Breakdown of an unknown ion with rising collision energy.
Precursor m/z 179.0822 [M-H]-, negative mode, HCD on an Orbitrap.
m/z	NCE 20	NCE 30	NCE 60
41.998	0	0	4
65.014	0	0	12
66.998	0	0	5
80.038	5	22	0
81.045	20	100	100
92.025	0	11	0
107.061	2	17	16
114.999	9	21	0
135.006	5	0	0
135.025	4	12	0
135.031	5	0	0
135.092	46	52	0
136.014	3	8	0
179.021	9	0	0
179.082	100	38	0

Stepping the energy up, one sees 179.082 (C9H11N2O2-) lose its lead to 81.045 (C4H5N2-).
1. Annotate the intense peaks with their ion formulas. 135.092 C8H11N2-, 107.061 C6H7N2-, 81.045 C4H5N2-, 80.038 C4H4N2-, 65.014 C3HN2-
2. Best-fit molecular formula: C9H12N2O2
3. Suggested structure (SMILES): O=C(O)CC1CCn2cncc2C1
